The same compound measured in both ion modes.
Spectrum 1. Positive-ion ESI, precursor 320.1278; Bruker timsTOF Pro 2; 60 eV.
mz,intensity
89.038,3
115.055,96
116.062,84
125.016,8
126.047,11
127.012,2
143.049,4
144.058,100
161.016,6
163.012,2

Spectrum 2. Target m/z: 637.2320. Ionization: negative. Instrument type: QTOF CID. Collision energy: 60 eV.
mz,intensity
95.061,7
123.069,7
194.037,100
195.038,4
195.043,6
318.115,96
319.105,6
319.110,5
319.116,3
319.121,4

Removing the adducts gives 319.1205 from 320.1278 as [M+H]+, 319.1196 from 637.2320 as [2M-H]-.
FORMULA	C15H18ClN5O
FRAGMENTS	from the [M+H]+ precursor, 161.016 C10H6Cl+, 126.047 C10H6+, 125.016 C7H6Cl+, 116.062 C9H8+, 115.055 C9H7+
NAME	2-(3-chlorophenyl)-N-[1-(1H-1,2,3,4-tetrazol-5-yl)butyl]cyclopropane-1-carboxamide
SMILES	CCCC(NC(=O)C1CC1c1cccc(Cl)c1)c1nnn[nH]1
